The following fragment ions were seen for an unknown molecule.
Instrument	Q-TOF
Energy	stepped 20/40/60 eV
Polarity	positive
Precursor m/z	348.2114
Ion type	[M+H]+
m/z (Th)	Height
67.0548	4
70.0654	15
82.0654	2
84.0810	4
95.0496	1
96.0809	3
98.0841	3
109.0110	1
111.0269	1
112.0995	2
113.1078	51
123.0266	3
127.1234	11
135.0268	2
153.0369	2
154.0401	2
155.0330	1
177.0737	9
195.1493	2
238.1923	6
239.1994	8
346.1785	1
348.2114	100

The [M+H]+ assignment implies a neutral mass of 348.2114 - 1.0073 = 347.2041 Da.
Only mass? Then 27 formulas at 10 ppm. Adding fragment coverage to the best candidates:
C16H30FN3O2S -0.4 ppm, 86%
C19H29N3OS +2.9 ppm, 94%
C9H27F2N9OS +4.0 ppm, 82%
C16H27F2N3O3 +6.0 ppm, 81%
With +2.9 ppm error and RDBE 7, C19H29N3OS fits the fragments better than the alternatives.
Peak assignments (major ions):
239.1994 C13H25N3O+, loss of C6H5S
177.0737 C11H13S+, loss of C8H17N3O
127.1234 C7H15N2+, loss of C12H15NOS
113.1078 C6H13N2+, loss of C13H17NOS
70.0654 C4H8N+, loss of C15H22N2OS
Spectrum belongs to N-[(1,4-dimethylpiperazin-2-yl)methyl]-1-(phenylsulfanyl)cyclopentane-1-carboxamide (C19H29N3OS); structure given as CN1CCN(C)C(CNC(=O)C2(Sc3ccccc3)CCCC2)C1.
